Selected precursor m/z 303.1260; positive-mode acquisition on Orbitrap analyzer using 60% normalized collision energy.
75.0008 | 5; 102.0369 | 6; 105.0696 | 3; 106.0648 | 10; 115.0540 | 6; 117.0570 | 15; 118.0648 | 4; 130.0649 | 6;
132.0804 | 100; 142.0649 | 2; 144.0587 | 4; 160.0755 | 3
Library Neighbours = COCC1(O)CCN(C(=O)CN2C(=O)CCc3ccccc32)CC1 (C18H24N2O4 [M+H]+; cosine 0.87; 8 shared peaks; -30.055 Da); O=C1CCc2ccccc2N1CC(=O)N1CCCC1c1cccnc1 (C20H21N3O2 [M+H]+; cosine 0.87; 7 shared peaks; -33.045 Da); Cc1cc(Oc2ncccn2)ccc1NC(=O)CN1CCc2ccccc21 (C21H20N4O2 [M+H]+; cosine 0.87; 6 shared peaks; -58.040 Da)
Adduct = [M+H]+
Candidate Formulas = C13H20FN2O3P (-2.8 ppm), C8H23N4O4PS (+3.2 ppm), C15H18N4OS (-4.7 ppm); 20 CHNOPSFCl formulas within 5 ppm
Formula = C15H18N4OS
Precursor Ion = C15H19N4OS+
Fragments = 160.0755 C10H10NO+; 144.0587 C5H10N3S+; 132.0804 C9H10N+; 130.0649 C9H8N+; 118.0648 C8H8N+; 117.0570 C8H7N+; 115.0540 C9H7+; 106.0648 C7H8N+
Rdbe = 9
Smiles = c1ccc2c(c1)NC(=O)C(Nc1nc(CCC)ns1)CC2
